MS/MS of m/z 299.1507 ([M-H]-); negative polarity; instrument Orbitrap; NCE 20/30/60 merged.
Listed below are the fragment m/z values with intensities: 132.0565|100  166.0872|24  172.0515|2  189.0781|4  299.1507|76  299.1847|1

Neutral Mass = 300.1586
Formula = C16H20N4O2
Fragments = 189.0781 C9H9N4O-, 166.0872 C9H12NO2-, 132.0565 C7H6N3-
Groups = amide; benzene ring; imidazole
Smiles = O=C(CNC(=O)C1CCCCC1)Nc1nc2ccccc2[nH]1
